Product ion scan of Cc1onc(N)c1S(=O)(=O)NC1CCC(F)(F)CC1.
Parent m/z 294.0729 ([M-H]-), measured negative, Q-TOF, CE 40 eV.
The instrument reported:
large [over 30%]: 198.041 [C6H10F2NO2S-] 139.068 64.970 [HO2S-] 180.029. medium [5 to 30%]: 132.063 [C6H8F2N-] 112.057 [C6H7FN-] 63.963 [O2S-] 178.034 [C6H9FNO2S-] 82.961 67.030 [C3H3N2-] 111.020 65.999 [C3NO-] 294.072 [C10H14F2N3O3S-] 159.074. small [up to 5%]: 92.050 [C6H6N-] 81.022 [C4H3NO-].
CCS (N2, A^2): 158.2
